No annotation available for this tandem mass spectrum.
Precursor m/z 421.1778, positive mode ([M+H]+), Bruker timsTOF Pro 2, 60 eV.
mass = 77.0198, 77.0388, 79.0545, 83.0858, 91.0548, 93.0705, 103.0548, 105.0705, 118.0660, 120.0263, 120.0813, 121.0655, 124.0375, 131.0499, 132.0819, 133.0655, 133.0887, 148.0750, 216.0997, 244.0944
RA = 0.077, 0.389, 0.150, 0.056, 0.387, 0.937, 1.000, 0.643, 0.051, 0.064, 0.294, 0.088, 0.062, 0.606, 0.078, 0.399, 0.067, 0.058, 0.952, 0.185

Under [M+H]+, neutral M equals 421.1778 - 1.0073 = 420.1705 Da.
Only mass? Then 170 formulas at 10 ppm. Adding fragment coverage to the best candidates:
C17H22ClFN10 +0.9 ppm, 99%
C22H21FN6O2 -1.1 ppm, 99%
C17H21F5N6O +2.0 ppm, 100%
C19H27F3N2O3S +2.6 ppm, 100%
The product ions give C19H27F3N2O3S and C17H21F5N6O the same support; formula: C19H27F3N2O3S (+2.6 ppm, RDBE 6).
Key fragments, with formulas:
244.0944 C12H13F3NO+, loss of C7H15NO2S
216.0997 C11H13F3N+, loss of C8H15NO3S
133.0887 C9H11N+, loss of C10H17F3NO3S
124.0375 C4H5F3N+, loss of C15H23NO3S
120.0813 C8H10N+, loss of C11H18F3NO3S
120.0263 C4H4F2NO+, loss of C15H24FNO2S
79.0545 C6H7+, loss of C13H21F3N2O3S
77.0388 C6H5+, loss of C13H23F3N2O3S; phenyl
77.0198 C3H3F2+, loss of C16H25FN2O3S
Each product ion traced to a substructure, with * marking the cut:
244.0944 *c1cc(C(=O)N(*)CCC(F)(F)F)cc(C)c1C
With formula C19H27F3N2O3S, the structure that explains the spectrum is CNS(=O)(=O)c1cc(C(=O)N(CCC(F)(F)F)C2CCCCC2)cc(C)c1C.
